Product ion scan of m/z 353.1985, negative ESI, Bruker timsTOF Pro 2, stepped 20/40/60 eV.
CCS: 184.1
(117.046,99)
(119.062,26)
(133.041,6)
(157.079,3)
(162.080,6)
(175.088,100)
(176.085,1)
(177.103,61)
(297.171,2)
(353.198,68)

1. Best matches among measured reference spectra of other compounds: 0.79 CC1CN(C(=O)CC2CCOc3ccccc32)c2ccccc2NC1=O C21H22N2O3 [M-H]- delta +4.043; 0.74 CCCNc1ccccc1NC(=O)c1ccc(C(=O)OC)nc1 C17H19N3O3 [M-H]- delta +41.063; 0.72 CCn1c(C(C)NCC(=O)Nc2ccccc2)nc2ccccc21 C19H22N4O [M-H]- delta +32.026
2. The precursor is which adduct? [M-H]-
3. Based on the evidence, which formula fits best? C20H26N4O2
4. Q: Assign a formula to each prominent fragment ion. 177.103 C10H13N2O-, 175.088 C10H11N2O-, 162.080 C9H10N2O-, 119.062 C7H7N2-, 117.046 C7H5N2-
5. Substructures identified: amide, lactam, benzene ring, pyrazole
6. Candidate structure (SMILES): CCc1nn(C)c(CC)c1CC(=O)N1CC(C)C(=O)Nc2ccccc21
7. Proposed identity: 5-[2-(3,5-diethyl-1-methyl-1H-pyrazol-4-yl)acetyl]-3-methyl-2,3,4,5-tetrahydro-1H-1,5-benzodiazepin-2-one
